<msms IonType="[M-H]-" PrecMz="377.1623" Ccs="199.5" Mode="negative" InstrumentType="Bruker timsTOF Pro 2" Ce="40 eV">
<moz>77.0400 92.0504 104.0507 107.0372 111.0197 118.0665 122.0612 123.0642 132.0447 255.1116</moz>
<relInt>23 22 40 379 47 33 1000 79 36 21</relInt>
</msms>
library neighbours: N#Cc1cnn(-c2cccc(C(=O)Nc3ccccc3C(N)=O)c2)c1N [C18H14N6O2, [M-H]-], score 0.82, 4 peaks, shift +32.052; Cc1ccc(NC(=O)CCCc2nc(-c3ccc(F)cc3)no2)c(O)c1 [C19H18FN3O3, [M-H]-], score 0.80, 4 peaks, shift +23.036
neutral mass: 378.1692
formula: C21H22N4O3
groups: amide, methoxy, aniline nitrogen, benzene ring
smiles: C1CC1c1noc(CN(CC(=O)Nc2cccc(OC)c2)c2ccccc2)n1
